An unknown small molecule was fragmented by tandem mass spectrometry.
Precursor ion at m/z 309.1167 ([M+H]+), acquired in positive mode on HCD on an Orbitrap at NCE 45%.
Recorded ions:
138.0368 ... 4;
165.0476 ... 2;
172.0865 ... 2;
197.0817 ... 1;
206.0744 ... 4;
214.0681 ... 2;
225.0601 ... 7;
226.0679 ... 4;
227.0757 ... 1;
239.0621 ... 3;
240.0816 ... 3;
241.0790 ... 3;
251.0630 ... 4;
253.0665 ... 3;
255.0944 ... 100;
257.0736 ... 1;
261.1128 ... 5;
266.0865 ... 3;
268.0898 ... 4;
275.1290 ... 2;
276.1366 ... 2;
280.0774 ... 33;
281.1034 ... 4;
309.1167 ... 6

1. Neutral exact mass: 308.1096
2. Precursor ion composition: C17H17N4S+
3. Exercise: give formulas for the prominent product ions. 280.0774 C15H12N4S+; 226.0679 C14H12NS+; 225.0601 C14H11NS+; 206.0744 C10H12N3S+; 138.0368 C7H8NS+
4. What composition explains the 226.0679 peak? C14H12NS+
5. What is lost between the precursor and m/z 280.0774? C2H5
6. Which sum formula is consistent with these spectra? C17H16N4S
7. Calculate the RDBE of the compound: 12
8. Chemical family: Thienodiazepines
9. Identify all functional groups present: benzene ring; thiophene
10. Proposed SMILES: c1cccc(C2=NCc3nnc(C)n3-c3sc(CC)cc32)c1
11. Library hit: Deschloroetizolam
